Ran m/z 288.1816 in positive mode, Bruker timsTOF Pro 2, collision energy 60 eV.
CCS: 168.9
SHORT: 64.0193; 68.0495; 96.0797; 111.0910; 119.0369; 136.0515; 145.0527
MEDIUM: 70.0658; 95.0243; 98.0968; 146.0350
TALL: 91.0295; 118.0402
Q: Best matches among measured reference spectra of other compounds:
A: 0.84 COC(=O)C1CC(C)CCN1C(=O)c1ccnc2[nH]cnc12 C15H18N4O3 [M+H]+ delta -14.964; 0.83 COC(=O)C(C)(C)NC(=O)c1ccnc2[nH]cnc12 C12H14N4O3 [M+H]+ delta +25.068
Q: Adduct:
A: [M+H]+
Q: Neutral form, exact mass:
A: 287.1746
Q: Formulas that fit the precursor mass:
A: C15H21N5O (-1.0 ppm), C12H22FN5O2 (-5.0 ppm), C14H26ClN3O (-7.4 ppm), C15H26FNOS (+8.4 ppm), C9H23F2N5O3 (-9.0 ppm); 10 CHNOPSFCl formulas within 10 ppm
Q: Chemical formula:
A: C15H21N5O
Q: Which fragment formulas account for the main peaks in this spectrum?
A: 146.0350 C7H4N3O+; 118.0402 C6H4N3+; 98.0968 C6H12N+
Q: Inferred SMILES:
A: CCN1CCC(N(CC)C(=O)c2cncc3nc[nH]c23)C1
Q: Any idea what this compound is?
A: N-ethyl-N-(1-ethylpyrrolidin-3-yl)-1H-imidazo[4,5-c]pyridine-7-carboxamide
